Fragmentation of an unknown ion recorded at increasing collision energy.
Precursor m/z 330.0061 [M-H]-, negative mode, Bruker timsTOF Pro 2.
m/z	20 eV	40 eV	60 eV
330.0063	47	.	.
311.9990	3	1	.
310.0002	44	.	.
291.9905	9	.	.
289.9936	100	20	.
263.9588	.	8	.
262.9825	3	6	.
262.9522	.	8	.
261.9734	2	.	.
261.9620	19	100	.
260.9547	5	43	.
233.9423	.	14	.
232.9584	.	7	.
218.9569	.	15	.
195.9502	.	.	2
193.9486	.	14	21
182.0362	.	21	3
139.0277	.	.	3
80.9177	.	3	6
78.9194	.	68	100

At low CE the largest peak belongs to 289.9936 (C12H9BrN3O-); by high CE, 78.9194 (Br-) is largest.
Question: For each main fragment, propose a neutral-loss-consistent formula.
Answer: 310.0002 C12H10BrFN3O-, 289.9936 C12H9BrN3O-, 261.9620 C10H5BrN3O-, 260.9547 C10H4BrN3O-, 233.9423 C9H3BrN2O-, 193.9486 C7H3BrN2-, 78.9194 Br-
Question: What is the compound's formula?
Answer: C12H12BrF2N3O
Question: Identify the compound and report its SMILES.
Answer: c1(C(=O)N(CC)CC(F)F)cc(Br)cc2[nH]cnc12
